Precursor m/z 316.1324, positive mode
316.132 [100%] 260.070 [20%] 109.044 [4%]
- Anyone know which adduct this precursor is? [M+H]+
- Formulas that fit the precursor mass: C12H23ClFNO5 (+0.8 ppm), C21H17NO2 (-2.6 ppm), C12H19FN5O2P (-2.9 ppm), C10H19F2N3O6 (+3.0 ppm), C15H22ClNO4 (+4.4 ppm); 21 CHNOPSFCl formulas within 5 ppm
- From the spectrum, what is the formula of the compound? C21H17NO2
- Predicted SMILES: O=C1C2C(C(=O)N1c1ccc3ccccc3c1)C1C=CC2C12CC2
- Instrument: Orbitrap ID-X
- Which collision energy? NCE 20%
